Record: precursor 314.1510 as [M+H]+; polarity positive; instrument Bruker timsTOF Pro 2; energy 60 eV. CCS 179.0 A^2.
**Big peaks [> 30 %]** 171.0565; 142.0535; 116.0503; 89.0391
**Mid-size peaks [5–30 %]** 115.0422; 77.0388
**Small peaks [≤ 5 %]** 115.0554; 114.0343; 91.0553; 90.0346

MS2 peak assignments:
171.0565 C10H7N2O+, 142.0535 C9H6N2+, 77.0388 C6H5+
Best-fit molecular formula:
C17H19N3O3
In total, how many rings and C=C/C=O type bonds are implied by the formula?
10
Groups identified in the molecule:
ester; amide; methoxy; benzene ring; pyrazole
Identified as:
methyl 5-[(cyclobutylmethyl)carbamoyl]-1-phenyl-1H-pyrazole-3-carboxylate
Which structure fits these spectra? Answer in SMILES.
COC(=O)c1cc(C(=O)NCC2CCC2)n(-c2ccccc2)n1
